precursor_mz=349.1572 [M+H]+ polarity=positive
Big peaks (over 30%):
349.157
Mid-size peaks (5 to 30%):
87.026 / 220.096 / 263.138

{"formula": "C18H24N2O3S", "precursor_ion": "C18H25N2O3S+", "name": "methyl 4-[4-(thiolan-3-yl)-1,4-diazepane-1-carbonyl]benzoate", "smiles": "COC(=O)c1ccc(C(=O)N2CCCN(C3CCSC3)CC2)cc1", "instrument": "Orbitrap ID-X", "collision_energy": "NCE 20%"}
